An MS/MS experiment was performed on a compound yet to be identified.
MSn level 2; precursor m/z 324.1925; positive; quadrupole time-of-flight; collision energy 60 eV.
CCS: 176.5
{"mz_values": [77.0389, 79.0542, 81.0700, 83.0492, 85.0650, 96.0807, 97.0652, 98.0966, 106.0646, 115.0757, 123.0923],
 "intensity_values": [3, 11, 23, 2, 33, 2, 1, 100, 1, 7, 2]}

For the [M+H]+ case the neutral comes to 324.1925 - 1.0073 = 323.1852 Da.
We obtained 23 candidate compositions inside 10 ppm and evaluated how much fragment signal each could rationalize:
C9H25N9O2S +0.1 ppm, 98%
C16H25N3O4 +2.2 ppm, 100%
C10H26N7O3P +5.4 ppm, 98%
C14H22FN7O -5.5 ppm, 100%
C9H22FN9O3 +7.0 ppm, 98%
Parsimony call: C16H25N3O4 (+2.2 ppm, RDBE 6) beats C14H22FN7O, which covers the fragments equally but needs more heteroatom kinds.
Key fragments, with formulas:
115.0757 C6H11O2+, loss of C10H15N3O2
98.0966 C6H12N+, loss of C10H14N2O4
85.0650 C5H9O+, loss of C11H17N3O3
81.0700 C6H9+, loss of C10H17N3O4
79.0542 C6H7+, loss of C10H19N3O4
Substructure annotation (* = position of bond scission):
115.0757 *C1(OC)CCOCC1
98.0966 *NC1(*)CCCCC1
85.0650 *C1(*)CCOCC1
81.0700 *C1(*)CCCCC1
What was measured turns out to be COC1(c2nc(C3(NC(C)=O)CCCCC3)no2)CCOCC1, i.e. C16H25N3O4.
